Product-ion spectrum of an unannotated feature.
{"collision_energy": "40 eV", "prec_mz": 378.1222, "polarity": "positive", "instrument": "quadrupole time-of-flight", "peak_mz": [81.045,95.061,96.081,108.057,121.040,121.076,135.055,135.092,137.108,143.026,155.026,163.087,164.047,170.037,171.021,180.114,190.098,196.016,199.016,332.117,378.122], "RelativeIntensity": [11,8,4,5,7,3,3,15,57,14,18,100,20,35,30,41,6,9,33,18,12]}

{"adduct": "[M+H]+", "neutral_mass": "377.1142", "precursor_ion": "C18H21ClN3O4+", "fragments": "180.114 C9H14N3O+, 163.087 C9H11N2O+, 137.108 C8H13N2+", "formula": "C18H20ClN3O4", "rdbe": "10", "groups": "carboxylic acid; amide; methoxy; benzene ring; pyrazole; aryl chloride", "smiles": "COc1ccc(C(NC(=O)c2cnn3c2CC(C)CC3)C(=O)O)cc1Cl"}
